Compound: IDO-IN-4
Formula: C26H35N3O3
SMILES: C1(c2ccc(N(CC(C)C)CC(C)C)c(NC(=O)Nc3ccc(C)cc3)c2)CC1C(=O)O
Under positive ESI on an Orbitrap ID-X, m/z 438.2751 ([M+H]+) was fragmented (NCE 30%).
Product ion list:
STRONG:
331.2021 [C19H27N2O3+]
MEDIUM:
57.0699 [C4H9+] / 190.1104 / 201.0662 [C11H9N2O2+] / 219.0769 [C11H11N2O3+] / 249.1603 [C14H21N2O2+] / 257.1289 [C15H17N2O2+] / 275.1397 [C15H19N2O3+] / 305.2230 [C18H29N2O2+] / 438.2757 [C26H36N3O3+]
WEAK:
248.1523 [C14H20N2O2+] / 313.1919 [C19H25N2O2+]
